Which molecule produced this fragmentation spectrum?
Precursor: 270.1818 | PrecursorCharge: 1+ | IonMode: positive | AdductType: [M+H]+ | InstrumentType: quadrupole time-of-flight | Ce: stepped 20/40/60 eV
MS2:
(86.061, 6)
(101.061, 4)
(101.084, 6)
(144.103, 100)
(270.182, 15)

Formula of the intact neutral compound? C13H23N3O3. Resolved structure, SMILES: CN(Cc1noc(C(C)(C)C)n1)C1(CO)CCOC1.
